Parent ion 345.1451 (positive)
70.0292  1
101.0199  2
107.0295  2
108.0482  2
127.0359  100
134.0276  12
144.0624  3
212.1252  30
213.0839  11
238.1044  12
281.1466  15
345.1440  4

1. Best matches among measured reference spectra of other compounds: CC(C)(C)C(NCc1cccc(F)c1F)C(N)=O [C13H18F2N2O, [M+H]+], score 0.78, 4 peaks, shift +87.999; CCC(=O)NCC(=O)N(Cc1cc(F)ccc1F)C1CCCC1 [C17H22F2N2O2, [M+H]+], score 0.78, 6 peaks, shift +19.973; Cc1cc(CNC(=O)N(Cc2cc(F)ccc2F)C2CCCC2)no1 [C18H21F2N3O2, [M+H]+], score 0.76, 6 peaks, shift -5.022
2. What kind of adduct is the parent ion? [M+H]+
3. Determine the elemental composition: C16H22F2N2O2S
4. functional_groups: urea; benzene ring; aryl fluoride
5. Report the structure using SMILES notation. O=C(NCCS(C)=O)N(Cc1cc(F)ccc1F)C1CCCC1
6. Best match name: 1-cyclopentyl-1-[(2,5-difluorophenyl)methyl]-3-(2-methanesulfinylethyl)urea
7. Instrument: Bruker timsTOF Pro 2
8. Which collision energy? 20/40/60 eV combined
9. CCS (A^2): 177.7
